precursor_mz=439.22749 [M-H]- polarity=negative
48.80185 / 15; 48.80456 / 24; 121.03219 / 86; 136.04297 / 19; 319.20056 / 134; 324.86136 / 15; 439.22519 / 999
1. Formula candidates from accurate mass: C20H30F2N6O3 (0.0 ppm), C22H36N2O5S (+0.6 ppm), C21H38ClFO6 (+1.5 ppm), C16H34F5N4O2P (+1.8 ppm), C20H41O6PS (-3.1 ppm); 53 CHNOPSFCl formulas within 5 ppm
2. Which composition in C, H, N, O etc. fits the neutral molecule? C22H36N2O5S
3. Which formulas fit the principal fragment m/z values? 121.03219 C4H9O2S-
4. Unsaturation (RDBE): 6
5. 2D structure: CCCCS(=O)(=O)NC(Cc1ccc(OCCCCC2CCNCC2)cc1)C(=O)O
6. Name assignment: tirofiban
7. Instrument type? Orbitrap ID-X
8. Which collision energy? NCE 20
